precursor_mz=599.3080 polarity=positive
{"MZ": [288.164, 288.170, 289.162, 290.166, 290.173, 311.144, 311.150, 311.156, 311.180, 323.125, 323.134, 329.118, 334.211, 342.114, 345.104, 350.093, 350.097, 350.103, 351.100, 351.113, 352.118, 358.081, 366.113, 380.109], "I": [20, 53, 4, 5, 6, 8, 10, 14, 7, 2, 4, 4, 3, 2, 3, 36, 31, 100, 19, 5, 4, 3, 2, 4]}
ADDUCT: [2M+Na]+
NEUTRAL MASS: 288.1586
FORMULA: C15H20N4O2
PRECURSOR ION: C30H40N8NaO4+
INSTRUMENT: Bruker timsTOF Pro 2
COLLISION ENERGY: 20 eV
CCS: 253.1
